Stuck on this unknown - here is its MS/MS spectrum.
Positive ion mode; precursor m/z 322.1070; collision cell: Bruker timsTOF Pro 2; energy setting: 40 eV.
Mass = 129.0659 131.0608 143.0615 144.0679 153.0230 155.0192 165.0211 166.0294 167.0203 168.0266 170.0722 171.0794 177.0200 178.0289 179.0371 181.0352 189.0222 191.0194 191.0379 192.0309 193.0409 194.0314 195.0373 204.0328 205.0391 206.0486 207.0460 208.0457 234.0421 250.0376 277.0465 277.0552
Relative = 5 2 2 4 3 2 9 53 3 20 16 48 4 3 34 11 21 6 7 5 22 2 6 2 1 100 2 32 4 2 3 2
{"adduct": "[M+H]+", "formula": "C14H16ClN5O2", "name": "1-(2-{[5-chloro-2-(1H-pyrazol-1-yl)phenyl]amino}acetyl)-3-ethylurea", "smiles": "CCNC(=O)NC(=O)CNc1cc(Cl)ccc1-n1cccn1"}
